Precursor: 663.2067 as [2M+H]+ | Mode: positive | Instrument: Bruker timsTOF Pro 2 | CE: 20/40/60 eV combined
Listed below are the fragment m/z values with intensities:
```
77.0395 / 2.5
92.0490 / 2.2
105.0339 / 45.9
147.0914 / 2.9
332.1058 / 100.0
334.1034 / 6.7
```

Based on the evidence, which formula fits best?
C16H17N3O3S
Fragment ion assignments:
105.0339 C7H5O+
Marker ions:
105.0339 = benzoyl; 77.0395 = phenyl
Functional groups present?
amide, sulfonamide, benzene ring, pyridine
Annotated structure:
S(=O)(=O)(NCc1cccnc1)C1CN(C(=O)c2ccccc2)C1
